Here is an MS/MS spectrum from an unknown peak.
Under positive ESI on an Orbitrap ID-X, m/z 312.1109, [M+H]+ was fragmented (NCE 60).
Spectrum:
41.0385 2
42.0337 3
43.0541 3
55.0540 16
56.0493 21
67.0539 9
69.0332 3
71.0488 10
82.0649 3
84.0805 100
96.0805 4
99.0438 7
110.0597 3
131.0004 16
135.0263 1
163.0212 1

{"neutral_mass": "311.1037", "fragments": "131.0004 C4H4ClN2O+, 99.0438 C5H7O2+, 96.0805 C6H10N+, 84.0805 C5H10N+, 71.0488 C4H7O+, 67.0539 C5H7+, 56.0493 C3H6N+, 55.0540 C4H7+", "formula": "C14H18ClN3O3", "smiles": "O=C(C1CCCO1)N1CCC(Oc2ncc(Cl)cn2)CC1"}
